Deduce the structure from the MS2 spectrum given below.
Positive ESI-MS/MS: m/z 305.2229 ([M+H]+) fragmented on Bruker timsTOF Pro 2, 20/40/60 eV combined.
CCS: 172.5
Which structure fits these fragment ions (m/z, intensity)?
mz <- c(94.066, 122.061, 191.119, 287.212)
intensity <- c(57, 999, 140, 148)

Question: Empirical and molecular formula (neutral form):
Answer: C18H28N2O2
Question: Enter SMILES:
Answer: Cc1ccc(C(=O)N2CCCC2C2CCCCC2(C)O)n1C
